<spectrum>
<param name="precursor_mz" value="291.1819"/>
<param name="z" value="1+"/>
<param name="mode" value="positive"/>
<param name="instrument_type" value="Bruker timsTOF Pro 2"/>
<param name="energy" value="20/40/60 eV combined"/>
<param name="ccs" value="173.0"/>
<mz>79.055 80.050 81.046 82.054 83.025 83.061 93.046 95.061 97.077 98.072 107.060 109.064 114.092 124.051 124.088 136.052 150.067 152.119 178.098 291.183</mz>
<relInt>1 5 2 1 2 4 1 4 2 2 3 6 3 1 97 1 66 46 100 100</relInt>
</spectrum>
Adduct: [M+H]+
Formula: C15H22N4O2
Smiles: Cn1nc(C2CCC2)cc1NC(=O)NC1CC2CCC1O2
